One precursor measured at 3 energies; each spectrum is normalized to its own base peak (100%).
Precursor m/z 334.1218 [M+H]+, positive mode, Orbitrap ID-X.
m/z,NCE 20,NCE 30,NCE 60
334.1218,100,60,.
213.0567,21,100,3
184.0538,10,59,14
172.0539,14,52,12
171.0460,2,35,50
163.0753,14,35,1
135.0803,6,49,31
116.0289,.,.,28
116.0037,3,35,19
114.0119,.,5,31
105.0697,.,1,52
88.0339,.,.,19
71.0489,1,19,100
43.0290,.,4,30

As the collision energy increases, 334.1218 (C16H20N3O3S+) gives way to 71.0489 (C4H7O+) as the dominant ion.
formula	C16H19N3O3S
smiles	Cc1cccc(C)c1OCC(=O)Nc1nnc(C2CCCO2)s1
name	2-(2,6-dimethylphenoxy)-N-(5-tetrahydro-2-furanyl-1,3,4-thiadiazol-2-yl)acetamide
